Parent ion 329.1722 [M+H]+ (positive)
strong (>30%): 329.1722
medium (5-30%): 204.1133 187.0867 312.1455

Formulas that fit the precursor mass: C16H20N6O2 (+0.5 ppm), C13H29O7P (-0.5 ppm), C16H28N2OS2 (+1.9 ppm); 21 CHNOPSFCl formulas within 5 ppm. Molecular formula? C16H20N6O2. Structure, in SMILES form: CNC(=O)c1ccn(C2CCCN(c3ccncc3C(N)=O)C2)n1. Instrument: Orbitrap ID-X. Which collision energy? NCE 20%.
